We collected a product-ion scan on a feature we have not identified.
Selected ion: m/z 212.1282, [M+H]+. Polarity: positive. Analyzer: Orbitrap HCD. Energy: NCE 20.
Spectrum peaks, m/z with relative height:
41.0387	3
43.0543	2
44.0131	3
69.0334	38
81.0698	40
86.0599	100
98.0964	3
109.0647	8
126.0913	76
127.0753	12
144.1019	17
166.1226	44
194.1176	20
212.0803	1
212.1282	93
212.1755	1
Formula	C11H17NO3
Smiles	O=C(O)C1CCC(NC(=O)C2CC2)CC1
